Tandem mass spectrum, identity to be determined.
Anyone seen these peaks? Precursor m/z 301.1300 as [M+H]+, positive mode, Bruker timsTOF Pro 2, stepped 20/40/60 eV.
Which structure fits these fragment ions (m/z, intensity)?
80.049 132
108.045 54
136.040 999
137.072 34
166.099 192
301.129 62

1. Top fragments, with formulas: 166.099 C8H12N3O+, 136.040 C7H6NO2+, 80.049 C5H6N+
2. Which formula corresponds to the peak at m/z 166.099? C8H12N3O+
3. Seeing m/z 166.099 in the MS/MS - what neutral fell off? C7H5NO2
4. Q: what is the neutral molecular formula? C15H16N4O3
5. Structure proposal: Cc1ccnc(O)c1C(=O)N1CCc2c(ncn(C)c2=O)C1
